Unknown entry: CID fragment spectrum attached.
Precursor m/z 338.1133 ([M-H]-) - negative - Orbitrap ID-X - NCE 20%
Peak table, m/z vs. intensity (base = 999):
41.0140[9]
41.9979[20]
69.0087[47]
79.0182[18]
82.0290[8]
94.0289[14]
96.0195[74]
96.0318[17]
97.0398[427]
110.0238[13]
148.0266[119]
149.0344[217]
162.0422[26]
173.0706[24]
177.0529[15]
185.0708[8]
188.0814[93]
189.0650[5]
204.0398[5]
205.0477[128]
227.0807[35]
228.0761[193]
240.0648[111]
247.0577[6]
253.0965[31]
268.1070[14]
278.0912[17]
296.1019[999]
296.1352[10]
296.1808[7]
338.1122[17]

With [M-H]- as the ion type, we get M = 338.1133 + 1.0073 = 339.1206.
Only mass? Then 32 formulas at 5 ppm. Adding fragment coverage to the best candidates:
C11H14FN9O3 +0.6 ppm, 99%
C12H18N7O3P -0.9 ppm, 99%
C18H17N3O4 -3.9 ppm, 99%
C9H19FN7O4P -4.2 ppm, 99%
Tie-break: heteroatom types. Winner C18H17N3O4 (-3.9 ppm, RDBE 12); runner-up C11H14FN9O3 needs more element kinds.
Observed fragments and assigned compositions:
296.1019 C16H14N3O3-, loss of C2H2O
240.0648 C14H10NO3-, loss of C4H6N2O
228.0761 C12H10N3O2-, loss of C6H6O2
227.0807 C13H11N2O2-, loss of C5H5NO2
205.0477 C9H7N3O3-, loss of C9H9O
149.0344 C7H5N2O2-, loss of C11H11NO2
148.0266 C7H4N2O2-, loss of C11H12NO2
97.0398 C4H5N2O-, loss of C14H11NO3
Output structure Cc1cc(NC(=O)C(Cc2ccccc2)NC(=O)c2ccco2)no1, formula C18H17N3O4.
